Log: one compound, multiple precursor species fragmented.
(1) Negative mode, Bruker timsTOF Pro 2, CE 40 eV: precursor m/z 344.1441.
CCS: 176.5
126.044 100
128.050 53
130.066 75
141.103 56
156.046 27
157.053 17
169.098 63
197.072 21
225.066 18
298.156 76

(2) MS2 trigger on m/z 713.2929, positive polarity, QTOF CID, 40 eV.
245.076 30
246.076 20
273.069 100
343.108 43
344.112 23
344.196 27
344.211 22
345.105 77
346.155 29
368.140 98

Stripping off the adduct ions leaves 345.1514 from 344.1441 as [M-H]-, 345.1518 from 713.2929 as [2M+Na]+.
Formula	C18H23N3O2S
Fragments	from the [2M+Na]+ precursor, 368.140 C18H23N3NaO2S+, 273.069 C14H13N2O2S+
Smiles	CC(C)N(C)C(=O)C1CSCN1C(=O)Cc1c[nH]c2ccccc12
